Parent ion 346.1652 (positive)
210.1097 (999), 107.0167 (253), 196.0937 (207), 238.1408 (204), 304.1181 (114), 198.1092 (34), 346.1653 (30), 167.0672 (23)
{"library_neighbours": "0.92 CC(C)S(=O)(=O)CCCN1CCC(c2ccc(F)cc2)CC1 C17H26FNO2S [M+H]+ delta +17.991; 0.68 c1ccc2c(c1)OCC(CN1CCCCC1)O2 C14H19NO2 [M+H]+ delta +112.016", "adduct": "[M+H]+", "neutral_mass": "345.1574", "formula": "C17H25F2NO2S", "neutral_losses": "C3H6 (propene) to 304.1181", "groups": "sulfone; tertiary amine; benzene ring; piperidine; aryl fluoride", "smiles": "CC(C)S(=O)(=O)CCCN1CCCC(c2cc(F)ccc2F)C1", "instrument": "Bruker timsTOF Pro 2", "collision_energy": "40 eV", "ccs": "178.4"}
